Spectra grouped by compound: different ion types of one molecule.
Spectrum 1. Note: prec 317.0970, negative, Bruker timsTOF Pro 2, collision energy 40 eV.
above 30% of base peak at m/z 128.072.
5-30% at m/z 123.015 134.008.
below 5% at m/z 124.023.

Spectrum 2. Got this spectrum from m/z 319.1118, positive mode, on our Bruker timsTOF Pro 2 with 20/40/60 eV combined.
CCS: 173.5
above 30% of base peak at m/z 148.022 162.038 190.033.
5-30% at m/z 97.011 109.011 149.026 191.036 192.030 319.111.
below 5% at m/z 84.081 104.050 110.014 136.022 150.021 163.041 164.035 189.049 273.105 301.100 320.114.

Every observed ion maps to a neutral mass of 318.1043 from 317.0970 as [M-H]-, 318.1045 from 319.1118 as [M+H]+.
Q: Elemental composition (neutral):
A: C16H18N2O3S
Q: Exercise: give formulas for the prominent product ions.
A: from the [M+H]+ precursor, 301.100 C16H17N2O2S+, 190.033 C10H8NOS+, 162.038 C9H8NS+, 148.022 C8H6NS+, 84.081 C5H10N+
Q: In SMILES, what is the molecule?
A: O=C(CCc1nc2ccccc2s1)NC1(C(=O)O)CCCC1
